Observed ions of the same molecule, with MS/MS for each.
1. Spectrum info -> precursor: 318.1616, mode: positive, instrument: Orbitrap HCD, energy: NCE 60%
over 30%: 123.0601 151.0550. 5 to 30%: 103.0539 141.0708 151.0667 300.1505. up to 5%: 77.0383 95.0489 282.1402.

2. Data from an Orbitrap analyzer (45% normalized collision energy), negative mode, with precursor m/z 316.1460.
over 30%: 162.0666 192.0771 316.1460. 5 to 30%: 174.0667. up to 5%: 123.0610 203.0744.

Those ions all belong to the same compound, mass 317.1543 from 318.1616 as [M+H]+, 317.1533 from 316.1460 as [M-H]-.
1. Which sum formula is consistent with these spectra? C17H20FN3O2
2. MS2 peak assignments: from the [M-H]- precursor, 192.0771 C9H10N3O2-, 174.0667 C9H8N3O-, 162.0666 C8H8N3O-, 123.0610 C8H8F-
3. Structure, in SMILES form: C(=O)(Nc1cc(C2CCOCC2)[nH]n1)c1cc(C)c(F)c(C)c1
